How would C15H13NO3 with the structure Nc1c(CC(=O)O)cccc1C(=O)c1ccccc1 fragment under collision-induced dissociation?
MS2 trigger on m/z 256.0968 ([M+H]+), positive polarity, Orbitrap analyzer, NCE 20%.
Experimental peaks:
strong: 210.0915 238.0864. medium: 105.0335 160.0394 256.0968.
